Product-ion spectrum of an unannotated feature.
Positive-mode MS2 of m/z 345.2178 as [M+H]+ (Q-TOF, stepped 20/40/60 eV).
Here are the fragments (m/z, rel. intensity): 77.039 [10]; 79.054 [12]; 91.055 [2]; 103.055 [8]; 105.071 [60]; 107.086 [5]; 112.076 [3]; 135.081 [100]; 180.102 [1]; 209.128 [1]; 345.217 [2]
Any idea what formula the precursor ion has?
C20H29N2O3+
Fragment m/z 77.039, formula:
C6H5+
Which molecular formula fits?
C20H28N2O3
Can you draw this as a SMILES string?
COc1ccc(C)cc1CN(C)C(=O)C1CCN(C(=O)C2CC2)CC1
